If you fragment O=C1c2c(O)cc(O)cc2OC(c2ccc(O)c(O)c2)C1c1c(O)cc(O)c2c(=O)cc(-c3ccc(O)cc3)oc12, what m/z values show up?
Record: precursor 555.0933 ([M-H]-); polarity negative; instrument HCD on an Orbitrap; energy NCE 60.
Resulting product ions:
strong (>30%): 57.034 125.024 [C6H5O3-] 133.030 [C8H5O2-] 267.029 [C15H7O5-] 295.023 [C16H7O6-] 401.065 [C23H13O7-]
medium (5-30%): 65.003 83.014 107.014 [C6H3O2-] 151.004 [C7H3O4-] 201.019 [C11H5O4-] 223.040 [C14H7O3-] 265.050 [C16H9O4-] 293.045 [C17H9O5-] 294.017 [C16H6O6-] 357.075 [C22H13O5-] 359.054 373.070 [C22H13O6-] 403.081 [C23H15O7-] 429.060 [C24H13O8-]
